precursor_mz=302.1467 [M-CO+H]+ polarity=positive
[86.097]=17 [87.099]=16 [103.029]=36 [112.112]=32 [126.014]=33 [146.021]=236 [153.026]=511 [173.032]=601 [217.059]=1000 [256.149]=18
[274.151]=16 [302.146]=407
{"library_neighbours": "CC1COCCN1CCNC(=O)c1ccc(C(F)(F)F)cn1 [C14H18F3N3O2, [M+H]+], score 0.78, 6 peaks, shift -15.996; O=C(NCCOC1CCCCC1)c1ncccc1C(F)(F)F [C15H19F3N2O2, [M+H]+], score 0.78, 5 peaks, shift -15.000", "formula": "C15H18F3N3O2", "fragments": "217.059 C9H8F3N2O+; 173.032 C7H4F3N2+; 153.026 C7H3F2N2+; 146.021 C6H3F3N+; 103.029 C6H3N2+", "groups": "amide; lactam; pyridine; piperazine; trifluoromethyl", "smiles": "CC(C)CC1C(=O)NCCN1C(=O)c1ncccc1C(F)(F)F", "instrument": "Bruker timsTOF Pro 2", "collision_energy": "stepped 20/40/60 eV", "ccs": "167.1"}
